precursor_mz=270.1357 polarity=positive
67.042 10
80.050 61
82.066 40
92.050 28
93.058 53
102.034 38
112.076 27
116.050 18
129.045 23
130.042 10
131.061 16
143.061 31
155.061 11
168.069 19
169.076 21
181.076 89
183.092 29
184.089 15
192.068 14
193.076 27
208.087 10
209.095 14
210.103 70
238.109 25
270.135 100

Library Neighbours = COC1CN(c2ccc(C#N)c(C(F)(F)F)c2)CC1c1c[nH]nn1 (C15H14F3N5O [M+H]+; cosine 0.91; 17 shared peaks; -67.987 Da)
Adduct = [M+H]+
Neutral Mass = 269.1277
Formula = C14H15N5O
Fragments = 181.076 C12H9N2+; 102.034 C7H4N+; 93.058 C6H7N+; 82.066 C5H8N+; 80.050 C5H6N+
Rdbe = 10
Groups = methoxy, aniline nitrogen, nitrile, benzene ring, pyrrolidine
Smiles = COC1CN(c2ccc(C#N)cc2)CC1c1c[nH]nn1
Name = 4-[(3S,4S)-3-methoxy-4-(1H-1,2,3-triazol-4-yl)pyrrolidin-1-yl]benzonitrile
Instrument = Bruker timsTOF Pro 2
Collision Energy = 20/40/60 eV combined
